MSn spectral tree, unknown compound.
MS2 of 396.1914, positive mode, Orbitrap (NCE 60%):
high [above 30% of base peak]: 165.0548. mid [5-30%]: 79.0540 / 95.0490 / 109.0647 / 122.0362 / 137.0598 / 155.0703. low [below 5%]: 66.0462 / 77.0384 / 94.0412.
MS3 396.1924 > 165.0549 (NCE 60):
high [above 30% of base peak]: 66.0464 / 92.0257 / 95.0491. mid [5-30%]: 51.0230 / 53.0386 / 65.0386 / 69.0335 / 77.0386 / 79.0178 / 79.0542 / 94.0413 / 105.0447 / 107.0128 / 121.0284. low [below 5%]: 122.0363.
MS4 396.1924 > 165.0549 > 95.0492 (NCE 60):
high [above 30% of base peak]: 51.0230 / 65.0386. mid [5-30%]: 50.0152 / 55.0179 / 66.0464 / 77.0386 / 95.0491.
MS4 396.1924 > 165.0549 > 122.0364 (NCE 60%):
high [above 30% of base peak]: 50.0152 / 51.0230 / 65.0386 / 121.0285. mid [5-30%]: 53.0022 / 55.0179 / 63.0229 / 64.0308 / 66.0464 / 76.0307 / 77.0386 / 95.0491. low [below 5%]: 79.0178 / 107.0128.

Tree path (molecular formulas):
C22H26N3O4+ -(C13H17N3O)-> C9H9O3+ -(C3H2O2)-> C6H7O+
C22H26N3O4+ -(C13H17N3O)-> C9H9O3+ -(C2H3O)-> C7H6O2+
Q: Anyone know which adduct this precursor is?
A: [M+H]+
Q: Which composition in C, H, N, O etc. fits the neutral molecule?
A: C22H25N3O4
Q: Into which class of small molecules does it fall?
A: Diazinanes / Piperazines
Q: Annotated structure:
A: COc1ccc(C(=O)N2CCN(c3ccc4c(c3)CCC(=O)N4)CC2)cc1OC
Q: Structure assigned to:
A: vesnarinone
